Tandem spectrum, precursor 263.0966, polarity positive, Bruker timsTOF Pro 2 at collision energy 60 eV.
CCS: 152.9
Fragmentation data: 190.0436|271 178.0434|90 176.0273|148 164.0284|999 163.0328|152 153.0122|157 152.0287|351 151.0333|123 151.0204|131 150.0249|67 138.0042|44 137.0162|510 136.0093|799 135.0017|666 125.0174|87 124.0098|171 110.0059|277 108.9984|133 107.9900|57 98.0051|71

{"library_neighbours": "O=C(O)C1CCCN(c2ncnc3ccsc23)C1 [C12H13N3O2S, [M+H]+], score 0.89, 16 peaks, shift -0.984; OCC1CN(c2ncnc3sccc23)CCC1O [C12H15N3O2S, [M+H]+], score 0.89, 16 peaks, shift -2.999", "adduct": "[M+H]+", "neutral_mass": "262.0888", "formula": "C12H14N4OS", "precursor_ion": "C12H15N4OS+", "smiles": "NC(=O)C1CCCN(c2ncnc3ccsc23)C1"}
